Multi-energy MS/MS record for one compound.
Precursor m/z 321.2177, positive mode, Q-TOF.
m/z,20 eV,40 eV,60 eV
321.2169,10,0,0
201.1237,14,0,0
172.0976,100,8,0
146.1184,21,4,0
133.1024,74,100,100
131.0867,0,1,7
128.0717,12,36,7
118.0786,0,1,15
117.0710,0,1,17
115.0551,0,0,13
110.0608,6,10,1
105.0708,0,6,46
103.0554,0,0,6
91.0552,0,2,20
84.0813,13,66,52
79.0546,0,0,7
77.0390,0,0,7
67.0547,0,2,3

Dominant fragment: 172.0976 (C8H14NO3+) at low energy, 133.1024 (C10H13+) at high energy.
adduct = [M+H]+
formula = C18H28N2O3
name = 3-(2-hydroxyethoxy)-N-[(2,4,6-trimethylphenyl)methyl]piperidine-1-carboxamide
smiles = Cc1cc(C)c(CNC(=O)N2CCCC(OCCO)C2)c(C)c1
